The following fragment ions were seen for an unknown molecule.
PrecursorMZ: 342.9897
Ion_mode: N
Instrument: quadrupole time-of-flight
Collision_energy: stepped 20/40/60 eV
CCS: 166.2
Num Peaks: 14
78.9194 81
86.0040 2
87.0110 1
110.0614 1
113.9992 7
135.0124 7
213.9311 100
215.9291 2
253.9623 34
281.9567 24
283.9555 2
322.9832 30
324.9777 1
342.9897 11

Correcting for [M-H]-, the parent compound comes out at 342.9897 + 1.0073 = 343.9970 Da.
Elemental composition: C13H11BrF2N2O2, -0.6 ppm, RDBE 8.
Going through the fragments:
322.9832 C13H9BrFN2O2-, loss of hydrogen fluoride (FH)
213.9311 C7H2BrFNO-, loss of C6H8FNO
135.0124 C7H2FNO-, loss of C6H8BrFNO
78.9194 Br-, loss of C13H10F2N2O2; bromide
Everything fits Cc1noc(C)c1CC(=O)Nc1cc(Br)c(F)cc1F, a C13H11BrF2N2O2 molecule.
